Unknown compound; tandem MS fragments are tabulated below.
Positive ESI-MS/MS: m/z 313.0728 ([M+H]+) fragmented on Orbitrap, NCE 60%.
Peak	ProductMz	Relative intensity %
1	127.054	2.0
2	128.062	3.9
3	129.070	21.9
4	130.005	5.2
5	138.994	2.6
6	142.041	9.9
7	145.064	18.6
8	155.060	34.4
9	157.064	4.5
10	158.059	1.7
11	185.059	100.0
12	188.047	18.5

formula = C17H13ClN2O2
smiles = COc1cc2ccccc2cc1C(=O)Nc1ccc(Cl)cn1
